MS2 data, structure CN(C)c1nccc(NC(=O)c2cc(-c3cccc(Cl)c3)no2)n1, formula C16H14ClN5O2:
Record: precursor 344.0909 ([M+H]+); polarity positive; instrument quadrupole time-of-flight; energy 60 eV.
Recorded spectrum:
M/Z: 95.0606 110.9997 122.0715 122.9996 139.0982 150.0106 165.0774
Rel. Int.: 326 791 999 307 440 741 244
ann: - [C6H4Cl+] [C6H8N3+] - [C6H11N4+] [C8H5ClN+] [C7H9N4O+]
Ion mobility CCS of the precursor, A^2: 189.3
